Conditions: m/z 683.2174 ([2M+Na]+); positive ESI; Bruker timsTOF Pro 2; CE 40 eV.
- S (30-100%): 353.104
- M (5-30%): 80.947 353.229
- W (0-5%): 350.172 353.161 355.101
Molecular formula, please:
C18H19ClN2O2
Precursor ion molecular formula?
C36H38Cl2N4NaO4+
